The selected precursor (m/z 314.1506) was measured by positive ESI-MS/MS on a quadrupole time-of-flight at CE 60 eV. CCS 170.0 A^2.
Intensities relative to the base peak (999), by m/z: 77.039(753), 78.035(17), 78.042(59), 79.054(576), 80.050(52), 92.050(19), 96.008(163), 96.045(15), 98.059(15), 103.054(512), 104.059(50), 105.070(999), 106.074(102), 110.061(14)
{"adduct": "[M+H]+", "fragments": "105.070 C8H9+, 103.054 C8H7+, 96.008 C4H2NO2+, 80.050 C5H6N+, 79.054 C6H7+, 77.039 C6H5+", "formula": "C17H19N3O3", "smiles": "O=C(NCC1CC(=O)N(CCc2ccccc2)C1)c1ccon1"}
